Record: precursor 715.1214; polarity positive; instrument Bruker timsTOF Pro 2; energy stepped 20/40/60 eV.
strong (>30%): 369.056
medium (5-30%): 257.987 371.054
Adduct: [2M+Na]+
Formula: C13H18N2O5S2
Smiles: CN(CC(=O)NC1(C(=O)O)CCCC1)S(=O)(=O)c1cccs1
